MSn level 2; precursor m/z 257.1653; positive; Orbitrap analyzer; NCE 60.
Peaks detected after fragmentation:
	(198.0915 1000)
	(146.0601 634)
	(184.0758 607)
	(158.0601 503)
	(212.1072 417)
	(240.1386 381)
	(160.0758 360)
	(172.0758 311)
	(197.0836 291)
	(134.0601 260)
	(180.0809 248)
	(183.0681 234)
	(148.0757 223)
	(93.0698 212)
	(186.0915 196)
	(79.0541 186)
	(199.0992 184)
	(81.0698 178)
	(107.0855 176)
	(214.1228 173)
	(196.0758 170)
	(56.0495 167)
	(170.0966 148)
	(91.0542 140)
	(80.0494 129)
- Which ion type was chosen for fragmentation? [M+H]+
- Uncharged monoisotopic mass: 256.1576
- Precursor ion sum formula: C16H21N2O+
- Which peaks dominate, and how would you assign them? 212.1072 C14H14NO+; 198.0915 C13H12NO+; 184.0758 C12H10NO+; 158.0601 C10H8NO+; 146.0601 C9H8NO+
- Annotation, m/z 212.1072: C14H14NO+
- Anyone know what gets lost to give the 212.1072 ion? C2H7N
- Elemental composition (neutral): C16H20N2O
- How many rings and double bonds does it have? 8
- What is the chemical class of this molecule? Organoheterocyclic compounds > Phenanthrolines
- Biosynthetic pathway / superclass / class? Alkaloids; Pseudoalkaloids; Terpenoid alkaloids
- Functional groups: secondary amine, pyridine, piperidine
- Assigned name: huperzine b
- Annotation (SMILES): CC1=CC2Cc3[nH]c(=O)ccc3C3(C1)NCCCC23
